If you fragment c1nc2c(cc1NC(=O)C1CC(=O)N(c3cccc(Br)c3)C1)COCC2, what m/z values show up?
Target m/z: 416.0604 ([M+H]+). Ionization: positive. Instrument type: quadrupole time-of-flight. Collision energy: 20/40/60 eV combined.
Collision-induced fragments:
# ProductMz,Height,Annotation
121.0765,3,C7H9N2+
147.0557,3,C8H7N2O+
151.0872,6,C8H11N2O+
175.0874,20,C10H11N2O+
177.0663,3,C9H9N2O2+
183.9763,27,C7H7BrN+
203.0823,11,C11H11N2O2+
205.0982,81,C11H13N2O2+
215.0822,6,C12H11N2O2+
233.0930,41,C12H13N2O3+
245.0930,6,C13H13N2O3+
416.0611,100,C19H19BrN3O3+
